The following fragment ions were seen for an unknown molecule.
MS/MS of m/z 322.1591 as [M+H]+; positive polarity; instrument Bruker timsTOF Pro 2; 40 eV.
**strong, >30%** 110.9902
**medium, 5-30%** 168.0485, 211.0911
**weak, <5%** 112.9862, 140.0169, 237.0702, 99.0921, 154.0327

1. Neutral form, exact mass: 321.1511
2. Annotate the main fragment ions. 211.0911 C10H15N2OS+, 168.0485 C8H10NOS+, 110.9902 C5H3OS+
3. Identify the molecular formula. C16H23N3O2S
4. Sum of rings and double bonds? 7
5. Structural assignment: O=C(NCC1CCC1)N1CCCN(C(=O)c2cccs2)CC1
